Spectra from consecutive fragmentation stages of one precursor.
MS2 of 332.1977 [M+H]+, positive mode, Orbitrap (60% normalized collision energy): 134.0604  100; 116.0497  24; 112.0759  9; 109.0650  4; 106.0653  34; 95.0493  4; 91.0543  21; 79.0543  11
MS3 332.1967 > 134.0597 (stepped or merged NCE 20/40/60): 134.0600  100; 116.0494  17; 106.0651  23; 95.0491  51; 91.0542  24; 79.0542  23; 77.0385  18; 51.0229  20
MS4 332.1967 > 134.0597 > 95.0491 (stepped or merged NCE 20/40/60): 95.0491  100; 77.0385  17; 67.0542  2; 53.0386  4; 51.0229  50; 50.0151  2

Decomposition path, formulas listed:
C18H26N3O3+ -(C10H18N2O2)-> C8H8NO+ -(C2HN)-> C6H7O+
MolecularFormula: C18H25N3O3. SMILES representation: O1CCN(C(=O)C2CCN(C(=O)c3ccccc3NC)CC2)CC1.
